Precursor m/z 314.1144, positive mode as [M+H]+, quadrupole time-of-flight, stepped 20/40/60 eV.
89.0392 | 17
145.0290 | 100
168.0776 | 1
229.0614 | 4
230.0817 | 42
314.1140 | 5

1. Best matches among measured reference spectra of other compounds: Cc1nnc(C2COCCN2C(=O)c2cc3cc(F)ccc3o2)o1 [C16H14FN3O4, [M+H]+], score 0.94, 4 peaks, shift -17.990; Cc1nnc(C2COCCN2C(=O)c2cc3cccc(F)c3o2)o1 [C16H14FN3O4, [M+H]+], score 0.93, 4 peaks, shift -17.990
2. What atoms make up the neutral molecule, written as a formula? C16H15N3O4
3. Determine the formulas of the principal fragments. 230.0817 C13H12NO3+, 145.0290 C9H5O2+, 89.0392 C7H5+
4. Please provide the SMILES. Cc1nnc(C2COCCN2C(=O)c2cc3ccccc3o2)o1
